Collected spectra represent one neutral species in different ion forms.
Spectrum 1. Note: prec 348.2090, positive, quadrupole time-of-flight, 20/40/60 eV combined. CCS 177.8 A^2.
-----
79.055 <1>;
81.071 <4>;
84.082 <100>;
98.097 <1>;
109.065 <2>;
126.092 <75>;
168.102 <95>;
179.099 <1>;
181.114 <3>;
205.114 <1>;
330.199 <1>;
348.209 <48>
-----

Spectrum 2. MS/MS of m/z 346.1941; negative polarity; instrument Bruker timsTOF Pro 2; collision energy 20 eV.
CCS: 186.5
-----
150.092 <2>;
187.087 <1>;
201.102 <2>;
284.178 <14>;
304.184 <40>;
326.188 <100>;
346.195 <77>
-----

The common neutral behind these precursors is 347.2017 from 348.2090 as [M+H]+; 347.2014 from 346.1941 as [M-H]-.
formula	C19H26FN3O2
fragments	from the [M+H]+ precursor, 181.114 C10H14FN2+, 168.102 C9H14NO2+, 126.092 C7H12NO+, 84.082 C5H10N+, 81.071 C6H9+
smiles	CC(=O)N1CCCCC1CC(=O)Nc1c(F)cccc1N1CCCC1
